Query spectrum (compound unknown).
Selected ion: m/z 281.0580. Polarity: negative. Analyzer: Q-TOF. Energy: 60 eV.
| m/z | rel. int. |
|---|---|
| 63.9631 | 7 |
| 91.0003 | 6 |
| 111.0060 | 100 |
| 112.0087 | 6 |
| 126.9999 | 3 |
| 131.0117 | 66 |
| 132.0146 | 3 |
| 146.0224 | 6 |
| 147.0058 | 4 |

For [M-H]- the neutral molecule weighs 281.0580 + 1.0073 = 282.0653.
Accurate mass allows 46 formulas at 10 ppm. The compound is C10H13F3N2O2S (+1.0 ppm, 4 rings plus double bonds).
Formulas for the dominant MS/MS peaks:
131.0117 C6H2F3-, loss of C4H10N2O2S
63.9631 O2S-, loss of C10H12F3N2
The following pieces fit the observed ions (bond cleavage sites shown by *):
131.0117 *c1cc(F)c(F)c(F)c1
Confirmed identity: N-(1-amino-2-methylpropan-2-yl)-3,4,5-trifluorobenzene-1-sulfonamide, C10H13F3N2O2S, CC(C)(CN)NS(=O)(=O)c1cc(F)c(F)c(F)c1
